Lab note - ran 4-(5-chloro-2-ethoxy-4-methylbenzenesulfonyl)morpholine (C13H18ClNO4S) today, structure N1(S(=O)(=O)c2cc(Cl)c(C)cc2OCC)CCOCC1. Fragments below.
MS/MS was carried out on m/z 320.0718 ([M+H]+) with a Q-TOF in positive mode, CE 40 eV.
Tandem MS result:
n | M/Z | I(rel) | label
--- | --- | --- | ---
1 | 160.983 | 1000 | C6H6ClOS+
2 | 188.978 | 749 | C7H6ClO2S+
3 | 97.011 | 256 | 
4 | 113.015 | 168 | C6H6Cl+
5 | 86.060 | 146 | C4H8NO+
6 | 99.000 | 141 | 
Collision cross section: 165.0
